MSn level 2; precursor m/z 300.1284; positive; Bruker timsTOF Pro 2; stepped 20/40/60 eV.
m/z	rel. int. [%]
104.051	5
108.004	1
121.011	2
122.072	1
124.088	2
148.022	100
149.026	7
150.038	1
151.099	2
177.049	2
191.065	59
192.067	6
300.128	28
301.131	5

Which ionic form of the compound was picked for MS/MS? [M+H]+. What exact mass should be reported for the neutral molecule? 299.1205. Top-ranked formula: C15H17N5S. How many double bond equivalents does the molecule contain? 10. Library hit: [(1,3-benzothiazol-2-yl)methyl](methyl)({5H,6H,7H-pyrrolo[2,1-c][1,2,4]triazol-3-yl}methyl)amine. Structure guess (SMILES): c1ccc2sc(CN(C)Cc3nnc4n3CCC4)nc2c1.
